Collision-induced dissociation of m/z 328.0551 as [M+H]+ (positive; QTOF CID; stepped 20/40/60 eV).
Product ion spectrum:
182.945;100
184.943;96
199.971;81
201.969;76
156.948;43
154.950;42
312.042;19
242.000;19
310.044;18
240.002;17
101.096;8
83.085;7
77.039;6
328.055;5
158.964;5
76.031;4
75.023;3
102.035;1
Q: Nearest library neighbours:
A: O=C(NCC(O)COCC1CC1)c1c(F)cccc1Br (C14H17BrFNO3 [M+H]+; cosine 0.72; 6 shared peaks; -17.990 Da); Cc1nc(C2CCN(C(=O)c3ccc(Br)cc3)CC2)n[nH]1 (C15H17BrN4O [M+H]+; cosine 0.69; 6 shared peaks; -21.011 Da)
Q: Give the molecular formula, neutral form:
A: C14H18BrNO3
Q: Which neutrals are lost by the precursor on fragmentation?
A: H2O (water) to 310.044
Q: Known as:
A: 3-[(2-bromophenyl)formamido]-2,2,3-trimethylbutanoic acid
Q: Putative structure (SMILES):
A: c1ccc(C(=O)NC(C)(C)C(C)(C)C(=O)O)c(Br)c1
